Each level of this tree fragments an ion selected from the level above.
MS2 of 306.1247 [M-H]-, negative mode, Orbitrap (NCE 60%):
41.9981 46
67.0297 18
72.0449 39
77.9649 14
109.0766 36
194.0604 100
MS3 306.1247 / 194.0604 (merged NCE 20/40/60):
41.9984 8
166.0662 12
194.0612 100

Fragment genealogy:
C18H16N3O2-, minus C5H8N2O gives C13H8NO-
{"formula": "C18H17N3O2", "smiles": "CNC(=O)CCNC(=O)c1ccccc1-c1ccccc1C#N"}
